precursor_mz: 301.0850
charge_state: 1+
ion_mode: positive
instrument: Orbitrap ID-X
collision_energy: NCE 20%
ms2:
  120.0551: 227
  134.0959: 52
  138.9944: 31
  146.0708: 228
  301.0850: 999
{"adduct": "[M+H]+", "formula": "C15H13ClN4O", "fragments": "146.0708 C8H8N3+; 138.9944 C7H4ClO+; 120.0551 C6H6N3+", "smiles": "CC(NC(=O)c1ccc(Cl)cc1)c1nnc2ccccn12"}
